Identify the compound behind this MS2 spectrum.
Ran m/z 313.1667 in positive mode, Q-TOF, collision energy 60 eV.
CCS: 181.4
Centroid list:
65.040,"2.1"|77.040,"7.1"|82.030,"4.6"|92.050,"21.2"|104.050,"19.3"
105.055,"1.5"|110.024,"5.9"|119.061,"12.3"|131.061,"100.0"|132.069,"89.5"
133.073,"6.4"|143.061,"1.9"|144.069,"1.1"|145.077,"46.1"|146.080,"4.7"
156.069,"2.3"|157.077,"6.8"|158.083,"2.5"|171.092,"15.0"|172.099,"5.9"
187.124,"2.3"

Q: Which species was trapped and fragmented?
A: [M+H-H2O]+
Q: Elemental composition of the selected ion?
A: C17H21N4O2+
Q: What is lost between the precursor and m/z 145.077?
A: C8H12N2O2
Q: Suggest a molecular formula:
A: C17H22N4O3
Q: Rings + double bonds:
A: 9
Q: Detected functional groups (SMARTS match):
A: amide; methoxy; pyrrolidine; pyrazole
Q: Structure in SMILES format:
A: C1(c2cc(C(=O)N3CCCC3c3c(C)nn(C)c3OC)no2)CC1
